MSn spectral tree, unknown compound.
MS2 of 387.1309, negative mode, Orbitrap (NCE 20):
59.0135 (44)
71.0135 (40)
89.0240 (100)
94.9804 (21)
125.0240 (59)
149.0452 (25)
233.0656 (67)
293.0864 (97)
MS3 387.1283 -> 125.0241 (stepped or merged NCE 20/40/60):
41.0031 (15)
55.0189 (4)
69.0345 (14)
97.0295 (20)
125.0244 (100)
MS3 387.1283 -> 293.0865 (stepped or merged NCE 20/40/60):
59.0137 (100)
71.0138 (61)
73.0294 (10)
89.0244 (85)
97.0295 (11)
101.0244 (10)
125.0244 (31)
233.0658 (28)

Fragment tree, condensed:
C17H23O10- -(C11H18O7)-> C6H5O3-
C17H23O10- -(C6H6O)-> C11H17O9-
Adduct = [M-H]-
Formula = C17H24O10
Class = Organic oxygen compounds > Organooxygen compounds > Carbohydrates and carbohydrate conjugates
Smiles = OCC1(O)COC(OCC2OC(Oc3ccccc3)C(O)C(O)C2O)C1O
